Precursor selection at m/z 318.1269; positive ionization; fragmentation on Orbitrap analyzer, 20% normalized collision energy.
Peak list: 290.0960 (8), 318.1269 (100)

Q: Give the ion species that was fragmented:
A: [M+H]+
Q: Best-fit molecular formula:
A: C16H19N3O2S
Q: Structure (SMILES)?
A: Cc1nc(Nc2ccc(S(C)(=O)=O)cc2)cc(C2CCC2)n1
